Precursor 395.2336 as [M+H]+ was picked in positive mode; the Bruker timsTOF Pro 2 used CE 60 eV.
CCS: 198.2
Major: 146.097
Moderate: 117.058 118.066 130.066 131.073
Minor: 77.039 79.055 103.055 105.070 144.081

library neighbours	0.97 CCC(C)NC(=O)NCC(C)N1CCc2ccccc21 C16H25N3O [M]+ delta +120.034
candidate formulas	C24H30N2O3 (+1.7 ppm), C19H31ClN6O (+3.9 ppm), C13H30N8O6 (-6.4 ppm), C14H31ClF4N6 (+7.2 ppm); 54 CHNOPSFCl formulas within 10 ppm
formula	C24H30N2O3
precursor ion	C24H31N2O3+
fragments	146.097 C10H12N+; 131.073 C9H9N+; 130.066 C9H8N+; 118.066 C8H8N+; 117.058 C8H7N+; 105.070 C8H9+; 79.055 C6H7+
groups	amide, methoxy, aniline nitrogen, benzene ring
smiles	COc1ccc(C2(CNC(=O)C(C)N3CCc4ccccc43)CCOCC2)cc1
name	2-(2,3-dihydro-1H-indol-1-yl)-N-{[4-(4-methoxyphenyl)oxan-4-yl]methyl}propanamide
